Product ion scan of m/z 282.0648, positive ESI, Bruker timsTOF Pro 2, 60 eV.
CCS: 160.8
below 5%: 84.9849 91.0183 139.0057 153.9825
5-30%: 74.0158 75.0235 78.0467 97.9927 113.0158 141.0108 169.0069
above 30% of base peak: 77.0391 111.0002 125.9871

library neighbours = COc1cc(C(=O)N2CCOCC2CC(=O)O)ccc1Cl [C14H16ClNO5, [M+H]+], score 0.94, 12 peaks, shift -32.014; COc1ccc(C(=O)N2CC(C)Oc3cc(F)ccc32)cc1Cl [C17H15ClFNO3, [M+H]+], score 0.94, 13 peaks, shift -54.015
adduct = [M+H]+
candidate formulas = C11H4FN9 (+0.5 ppm), C12H12ClN3O3 (+2.9 ppm), C10H14ClF2N3S (+3.6 ppm); 37 CHNOPSFCl formulas within 10 ppm
formula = C12H12ClN3O3
precursor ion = C12H13ClN3O3+
diagnostic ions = 77.0391 = phenyl
smiles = CCc1nonc1NC(=O)c1ccc(OC)c(Cl)c1
